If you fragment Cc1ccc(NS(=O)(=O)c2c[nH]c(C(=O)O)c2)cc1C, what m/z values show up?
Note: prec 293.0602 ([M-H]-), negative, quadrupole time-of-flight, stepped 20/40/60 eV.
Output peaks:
64.0199 4 C4H2N-
65.0278 7 C4H3N-
66.0359 17 C4H4N-
81.0226 21 C4H3NO-
119.0746 32 C8H9N-
120.0823 12 C8H10N-
128.9892 49 C4H3NO2S-
145.0775 10
183.0357 19 C8H9NO2S-
185.1092 20
249.0704 100 C12H13N2O2S-
293.0608 43 C13H13N2O4S-
Collision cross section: 163.4
